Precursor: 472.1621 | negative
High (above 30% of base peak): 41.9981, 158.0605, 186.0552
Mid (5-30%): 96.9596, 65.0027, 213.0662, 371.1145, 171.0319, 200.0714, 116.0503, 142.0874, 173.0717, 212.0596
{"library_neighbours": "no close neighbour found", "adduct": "[M-H]-", "neutral_mass": "473.1699", "candidate_formulas": "C25H23N5O5 (-1.1 ppm), C20H23F4N5O4 (+1.6 ppm), C18H28F5N5S2 (-2.6 ppm), C26H27N5S2 (-3.0 ppm), C22H30ClF2N3O2S (-4.6 ppm); 129 CHNOPSFCl formulas within 5 ppm", "formula": "C25H23N5O5", "fragments": "213.0662 C12H9N2O2-, 186.0552 C11H8NO2-, 158.0605 C10H8NO-, 116.0503 C8H6N-, 41.9981 CNO-", "diagnostic_ions": "41.9981 = cyanate", "smiles": "Cc1cc(-c2cc(C(=O)NCc3cccc(C4(C)NC(=O)NC4=O)c3)c3c(C)noc3n2)c(C)o1", "instrument": "Orbitrap ID-X", "collision_energy": "NCE 60%"}
